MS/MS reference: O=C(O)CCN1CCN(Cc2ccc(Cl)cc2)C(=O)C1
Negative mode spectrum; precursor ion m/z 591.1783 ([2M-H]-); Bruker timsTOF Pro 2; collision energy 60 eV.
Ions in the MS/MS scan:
70.0303   8 | 97.0410   75 | 125.0162   100 | 138.0119   3 | 152.0273   8 | 180.0221   4 | 205.0536   22 | 221.0488   8 | 223.0646   40 | 251.0958   3
295.0859   72
